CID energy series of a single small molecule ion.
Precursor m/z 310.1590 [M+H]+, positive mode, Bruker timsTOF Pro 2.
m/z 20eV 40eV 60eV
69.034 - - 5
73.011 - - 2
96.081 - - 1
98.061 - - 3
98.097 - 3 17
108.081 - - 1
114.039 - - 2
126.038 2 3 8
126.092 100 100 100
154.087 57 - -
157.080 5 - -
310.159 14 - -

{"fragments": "154.087 C8H12NO2+, 126.092 C7H12NO+, 98.097 C6H12N+", "formula": "C15H23N3O2S", "name": "N-methyl-N-[2-(5-methyl-1,3-thiazol-2-yl)ethyl]-2-(2-oxopyrrolidin-1-yl)butanamide", "smiles": "C1(=O)CCCN1C(CC)C(=O)N(C)CCc1ncc(C)s1"}
